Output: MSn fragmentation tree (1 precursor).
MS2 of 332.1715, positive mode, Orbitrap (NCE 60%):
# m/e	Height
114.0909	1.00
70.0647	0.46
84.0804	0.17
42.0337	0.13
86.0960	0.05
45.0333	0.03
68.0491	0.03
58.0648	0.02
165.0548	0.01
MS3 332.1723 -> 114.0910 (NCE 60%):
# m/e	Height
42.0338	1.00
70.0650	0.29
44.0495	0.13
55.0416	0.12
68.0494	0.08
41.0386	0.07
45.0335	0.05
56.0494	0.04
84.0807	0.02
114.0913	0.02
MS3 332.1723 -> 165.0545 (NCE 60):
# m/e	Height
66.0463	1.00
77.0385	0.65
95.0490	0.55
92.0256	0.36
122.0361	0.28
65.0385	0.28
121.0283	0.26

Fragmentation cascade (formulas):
C16H22N5O3+ -(C10H10N4O2)-> C6H12NO+
{"adduct": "[M+H]+", "formula": "C16H21N5O3", "smiles": "O=C(Nc1cnn(CCN2CCOCC2)c1)c1cc(C2CC2)on1"}
